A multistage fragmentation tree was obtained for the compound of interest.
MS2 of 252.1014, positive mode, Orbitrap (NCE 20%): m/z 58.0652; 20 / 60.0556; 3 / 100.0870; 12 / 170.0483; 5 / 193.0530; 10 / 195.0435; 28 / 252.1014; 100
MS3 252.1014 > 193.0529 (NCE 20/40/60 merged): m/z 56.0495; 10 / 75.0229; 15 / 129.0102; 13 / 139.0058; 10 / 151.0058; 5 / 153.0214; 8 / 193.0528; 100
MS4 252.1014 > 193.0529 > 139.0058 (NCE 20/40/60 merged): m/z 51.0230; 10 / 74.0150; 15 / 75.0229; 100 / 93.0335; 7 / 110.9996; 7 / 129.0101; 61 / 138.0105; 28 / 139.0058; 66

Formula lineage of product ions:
C11H15ClN5+ -(CH5N3)-> C10H10ClN2+ -(C4H6)-> C6H4ClN2+
{"adduct": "[M+H]+", "formula": "C11H14ClN5", "class": "Triazines / Aminotriazines", "name": "Cycloguanil", "smiles": "CC1(C)N=C(N)N=C(N)N1c1ccc(Cl)cc1"}
